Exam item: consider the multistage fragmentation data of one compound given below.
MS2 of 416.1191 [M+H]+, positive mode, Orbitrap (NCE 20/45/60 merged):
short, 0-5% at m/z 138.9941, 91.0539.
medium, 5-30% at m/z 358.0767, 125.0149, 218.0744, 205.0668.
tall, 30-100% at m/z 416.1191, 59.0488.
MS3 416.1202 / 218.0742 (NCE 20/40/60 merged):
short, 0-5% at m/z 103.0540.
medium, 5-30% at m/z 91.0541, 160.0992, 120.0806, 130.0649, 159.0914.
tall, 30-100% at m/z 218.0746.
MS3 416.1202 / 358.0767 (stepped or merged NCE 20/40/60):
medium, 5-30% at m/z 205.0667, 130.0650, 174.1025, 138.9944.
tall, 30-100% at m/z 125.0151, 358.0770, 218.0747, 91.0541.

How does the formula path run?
C21H23ClN3O2S+, minus C10H11ClO2 gives C11H12N3S+
C21H23ClN3O2S+, minus C3H6O gives C18H17ClN3OS+
1. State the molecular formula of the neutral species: C21H22ClN3O2S
2. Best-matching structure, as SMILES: c1cc(Cl)ccc1C(=O)CSc1nnc(CCc2ccccc2)n1CCOC
